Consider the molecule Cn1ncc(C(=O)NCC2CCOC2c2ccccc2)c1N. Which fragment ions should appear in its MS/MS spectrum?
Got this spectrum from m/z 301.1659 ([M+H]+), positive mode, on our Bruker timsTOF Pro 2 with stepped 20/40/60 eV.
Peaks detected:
abundant, above 30% of base peak: 124.0513. less abundant, 5-30%: 98.0724 153.0779 301.1663. low abundance, below 5%: 128.0629.
CCS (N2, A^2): 173.2
